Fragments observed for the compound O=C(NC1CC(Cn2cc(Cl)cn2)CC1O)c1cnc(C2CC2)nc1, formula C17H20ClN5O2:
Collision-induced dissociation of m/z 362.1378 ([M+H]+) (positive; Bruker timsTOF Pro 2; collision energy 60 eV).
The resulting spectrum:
Product m/z:
119.0609 77.0393 92.0501 79.0548 93.0455 147.0555 118.0529 103.0062 78.0345 130.0650 65.0388 115.0061 121.0764
Abundance:
100 42 41 31 17 17 17 11 5 3 3 3 2
assignment:
[C7H7N2+] [C6H5+] [C6H6N+] [C6H7+] [C5H5N2+] [C8H7N2O+] [C7H6N2+] [C3H4ClN2+] [C5H4N+] - [C5H5+] [C4H4ClN2+] [C7H9N2+]
